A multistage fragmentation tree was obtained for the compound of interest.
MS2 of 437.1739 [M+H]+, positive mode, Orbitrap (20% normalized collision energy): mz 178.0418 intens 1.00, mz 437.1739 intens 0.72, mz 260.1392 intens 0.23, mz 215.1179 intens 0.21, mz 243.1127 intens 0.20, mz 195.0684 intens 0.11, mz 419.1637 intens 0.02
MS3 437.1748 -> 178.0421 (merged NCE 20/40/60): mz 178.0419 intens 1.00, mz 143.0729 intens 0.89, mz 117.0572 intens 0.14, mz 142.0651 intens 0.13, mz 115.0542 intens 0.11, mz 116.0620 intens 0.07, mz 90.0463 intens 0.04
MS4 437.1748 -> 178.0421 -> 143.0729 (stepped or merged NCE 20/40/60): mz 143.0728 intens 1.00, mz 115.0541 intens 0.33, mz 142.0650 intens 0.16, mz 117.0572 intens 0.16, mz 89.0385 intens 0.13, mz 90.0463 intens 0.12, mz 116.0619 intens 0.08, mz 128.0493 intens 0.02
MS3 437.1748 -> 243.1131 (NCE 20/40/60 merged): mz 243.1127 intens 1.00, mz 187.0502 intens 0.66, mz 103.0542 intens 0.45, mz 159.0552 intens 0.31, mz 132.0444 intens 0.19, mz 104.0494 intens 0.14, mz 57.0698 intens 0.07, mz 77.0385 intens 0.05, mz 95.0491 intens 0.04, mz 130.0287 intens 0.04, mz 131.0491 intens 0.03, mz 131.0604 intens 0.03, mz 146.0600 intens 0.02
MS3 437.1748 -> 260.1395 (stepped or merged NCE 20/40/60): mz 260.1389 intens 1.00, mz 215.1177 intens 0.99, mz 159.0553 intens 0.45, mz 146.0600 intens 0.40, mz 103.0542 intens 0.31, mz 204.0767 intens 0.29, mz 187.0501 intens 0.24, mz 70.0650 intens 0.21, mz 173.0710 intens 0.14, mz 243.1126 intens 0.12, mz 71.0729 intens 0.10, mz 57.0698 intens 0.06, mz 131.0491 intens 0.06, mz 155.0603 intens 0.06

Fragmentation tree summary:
C24H26ClN4O2+ -(C14H17N3O2)-> C10H9ClN+ -(Cl)-> C10H9N+
C24H26ClN4O2+ -(C10H11ClN2)-> C14H15N2O2+
C24H26ClN4O2+ -(C10H8ClN)-> C14H18N3O2+
formula: C24H25ClN4O2
smiles: CC(C)Cn1nc(CC(=O)NCCc2c[nH]c3ccc(Cl)cc23)c2ccccc2c1=O
